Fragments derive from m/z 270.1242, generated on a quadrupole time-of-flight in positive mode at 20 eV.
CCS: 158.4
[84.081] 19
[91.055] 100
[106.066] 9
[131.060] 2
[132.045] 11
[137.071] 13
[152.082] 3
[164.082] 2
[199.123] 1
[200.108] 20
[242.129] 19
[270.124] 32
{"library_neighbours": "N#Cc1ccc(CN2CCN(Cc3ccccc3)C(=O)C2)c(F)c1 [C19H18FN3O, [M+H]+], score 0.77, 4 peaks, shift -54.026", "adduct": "[M+H-CH3OH]+", "neutral_mass": "301.1426", "formula": "C16H19N3O3", "smiles": "n1ocnc1C1CCCCN1C(=O)C(OC)c1ccccc1"}
